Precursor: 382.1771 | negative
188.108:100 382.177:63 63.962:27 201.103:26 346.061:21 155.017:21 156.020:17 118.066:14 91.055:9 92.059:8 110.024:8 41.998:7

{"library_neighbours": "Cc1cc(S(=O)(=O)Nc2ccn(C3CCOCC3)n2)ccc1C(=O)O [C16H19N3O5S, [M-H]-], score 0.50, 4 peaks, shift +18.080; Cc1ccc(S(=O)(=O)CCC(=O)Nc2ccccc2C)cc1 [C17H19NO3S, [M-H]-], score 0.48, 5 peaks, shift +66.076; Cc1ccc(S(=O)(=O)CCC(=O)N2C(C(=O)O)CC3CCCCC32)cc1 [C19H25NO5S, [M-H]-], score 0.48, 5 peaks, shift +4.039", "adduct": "[M-H]-", "formula": "C21H25N3O4", "diagnostic_ions": "41.998 = cyanate", "smiles": "CCCC(=O)Nc1ccc2c(c1)CN(C(=O)c1ccco1)C(C(=O)N(C)C)C2", "name": "7-BUTANAMIDO-2-(FURAN-2-CARBONYL)-N,N-DIMETHYL-1,2,3,4-TETRAHYDROISOQUINOLINE-3-CARBOXAMIDE", "instrument": "Orbitrap ID-X, MSn scans merged into one pseudo-MS2", "collision_energy": "NCE 20/40/45/60 merged"}
